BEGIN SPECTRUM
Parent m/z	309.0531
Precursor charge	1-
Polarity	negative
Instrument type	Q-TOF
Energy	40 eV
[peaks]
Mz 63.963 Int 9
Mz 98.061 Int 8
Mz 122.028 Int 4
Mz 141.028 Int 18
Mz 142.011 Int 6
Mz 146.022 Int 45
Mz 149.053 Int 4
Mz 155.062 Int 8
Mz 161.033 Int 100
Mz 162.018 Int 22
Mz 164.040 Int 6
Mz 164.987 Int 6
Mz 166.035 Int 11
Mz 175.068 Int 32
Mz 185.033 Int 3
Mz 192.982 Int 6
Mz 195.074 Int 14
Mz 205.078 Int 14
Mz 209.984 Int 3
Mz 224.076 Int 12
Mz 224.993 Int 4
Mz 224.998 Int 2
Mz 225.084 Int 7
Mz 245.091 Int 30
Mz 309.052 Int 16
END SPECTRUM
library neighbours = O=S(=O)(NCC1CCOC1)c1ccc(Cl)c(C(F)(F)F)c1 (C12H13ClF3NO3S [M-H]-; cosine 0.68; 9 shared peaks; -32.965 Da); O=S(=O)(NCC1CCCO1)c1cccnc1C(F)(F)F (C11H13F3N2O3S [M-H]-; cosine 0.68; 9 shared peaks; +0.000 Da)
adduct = [M-H]-
formula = C11H13F3N2O3S
groups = sulfonamide; pyridine; trifluoromethyl
smiles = O=S(=O)(NC1CCCOC1)c1ccc(C(F)(F)F)nc1
